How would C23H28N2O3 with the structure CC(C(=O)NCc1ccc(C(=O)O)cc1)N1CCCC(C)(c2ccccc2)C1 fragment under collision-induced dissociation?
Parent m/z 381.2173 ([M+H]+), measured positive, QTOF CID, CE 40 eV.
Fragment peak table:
81.070 / 3 "C6H9+"; 91.055 / 13 "C7H7+"; 105.070 / 3 "C8H9+"; 117.070 / 5 "C9H9+"; 159.117 / 2 "C12H15+"; 202.160 / 100 "C14H20N+"
CCS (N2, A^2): 197.8
